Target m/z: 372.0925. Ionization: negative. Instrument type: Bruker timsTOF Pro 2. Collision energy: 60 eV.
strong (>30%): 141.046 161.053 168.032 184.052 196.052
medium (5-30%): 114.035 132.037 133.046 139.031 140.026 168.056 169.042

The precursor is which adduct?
[M-H]-
Identify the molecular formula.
C19H17ClFN3O2
Structure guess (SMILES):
COC(CNC(=O)c1c[nH]nc1-c1ccccc1F)c1cccc(Cl)c1
